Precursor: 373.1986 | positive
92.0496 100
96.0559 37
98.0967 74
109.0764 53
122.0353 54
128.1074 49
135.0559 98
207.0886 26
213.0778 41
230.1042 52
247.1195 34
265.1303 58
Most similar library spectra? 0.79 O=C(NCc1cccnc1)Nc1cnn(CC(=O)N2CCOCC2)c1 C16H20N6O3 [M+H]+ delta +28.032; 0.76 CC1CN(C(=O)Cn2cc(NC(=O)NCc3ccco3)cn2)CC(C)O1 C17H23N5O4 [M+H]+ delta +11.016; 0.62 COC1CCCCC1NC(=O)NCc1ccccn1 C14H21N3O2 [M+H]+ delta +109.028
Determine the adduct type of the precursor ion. [M+H]+
From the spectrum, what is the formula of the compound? C18H24N6O3
What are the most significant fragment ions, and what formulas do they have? 135.0559 C7H7N2O+; 98.0967 C6H12N+; 92.0496 C6H6N+
Which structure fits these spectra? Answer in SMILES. CC1CN(C(=O)Cn2cc(NC(=O)NCc3cccnc3)cn2)CC(C)O1
Which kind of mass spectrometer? Bruker timsTOF Pro 2
Energy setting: 40 eV
CCS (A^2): 190.2
